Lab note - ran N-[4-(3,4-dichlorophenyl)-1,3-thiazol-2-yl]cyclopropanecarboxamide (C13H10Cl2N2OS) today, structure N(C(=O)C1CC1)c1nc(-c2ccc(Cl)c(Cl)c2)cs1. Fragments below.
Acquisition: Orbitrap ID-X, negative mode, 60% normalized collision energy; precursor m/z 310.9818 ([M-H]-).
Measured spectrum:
41.0140,29; 57.9751,161; 70.9829,84; 71.9907,41; 109.0401,1000; 200.9328,83; 208.9671,24; 240.9390,119 C9H3Cl2N2S-; 241.9468,379 C9H4Cl2N2S-; 242.9545,51 C9H5Cl2N2S-
